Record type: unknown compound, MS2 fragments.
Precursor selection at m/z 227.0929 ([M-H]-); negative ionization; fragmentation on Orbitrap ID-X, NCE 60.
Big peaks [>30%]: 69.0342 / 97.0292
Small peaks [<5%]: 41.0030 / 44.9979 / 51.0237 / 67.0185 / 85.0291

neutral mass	228.0998
precursor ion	C11H15O5-
fragments	97.0292 C5H5O2-; 85.0291 C4H5O2-; 69.0342 C4H5O-; 67.0185 C4H3O-
formula	C11H16O5
rdbe	4
class	Organoheterocyclic compounds > Dihydrofurans > Furanones
groups	carboxylic acid, lactone, alcohol
smiles	C1(=O)OC(C(O)CCCC)C(C(=O)O)=C1C
name	Aspertamarinoic acid
